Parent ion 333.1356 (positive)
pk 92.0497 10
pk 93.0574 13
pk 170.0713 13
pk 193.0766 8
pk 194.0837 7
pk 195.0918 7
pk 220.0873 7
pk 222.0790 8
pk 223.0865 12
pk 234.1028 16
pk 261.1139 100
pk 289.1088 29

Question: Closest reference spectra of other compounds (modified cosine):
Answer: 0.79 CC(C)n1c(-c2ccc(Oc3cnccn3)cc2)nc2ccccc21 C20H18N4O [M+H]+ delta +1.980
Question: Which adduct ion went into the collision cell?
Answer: [M+H]+
Question: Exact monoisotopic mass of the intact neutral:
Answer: 332.1273
Question: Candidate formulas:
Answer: C16H25FO2S2 (+1.0 ppm), C17H21N2O3P (-2.0 ppm), C19H16N4O2 (+3.0 ppm), C12H26Cl2N2O4 (+4.1 ppm); 64 CHNOPSFCl formulas within 10 ppm
Question: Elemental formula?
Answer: C19H16N4O2
Question: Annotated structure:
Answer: COc1cc2nc(-c3ccc(Oc4cnccn4)cc3)[nH]c2cc1C
Question: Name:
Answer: 5-methoxy-6-methyl-2-[4-(pyrazin-2-yloxy)phenyl]-1H-1,3-benzodiazole
Question: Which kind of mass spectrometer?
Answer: Bruker timsTOF Pro 2
Question: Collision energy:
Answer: 60 eV
Question: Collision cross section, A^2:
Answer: 186.7
